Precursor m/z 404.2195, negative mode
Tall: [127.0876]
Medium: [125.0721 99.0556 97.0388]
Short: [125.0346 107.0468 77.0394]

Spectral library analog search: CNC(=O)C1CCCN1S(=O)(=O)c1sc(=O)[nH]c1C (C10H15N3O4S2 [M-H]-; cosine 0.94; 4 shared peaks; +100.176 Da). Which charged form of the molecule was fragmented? [M+HCOO]-. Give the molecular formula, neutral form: C20H29N3O3. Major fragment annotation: 127.0876 C6H11N2O-; 125.0721 C6H9N2O-; 125.0346 C5H5N2O2-; 99.0556 C4H7N2O-; 97.0388 C4H5N2O-. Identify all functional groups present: amide, urea, benzene ring, pyrrolidine. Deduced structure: CNC(=O)C1CCCN1C(=O)NC1CC(OCc2ccccc2)C1(C)C. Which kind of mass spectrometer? Bruker timsTOF Pro 2. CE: 60 eV. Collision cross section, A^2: 216.0.
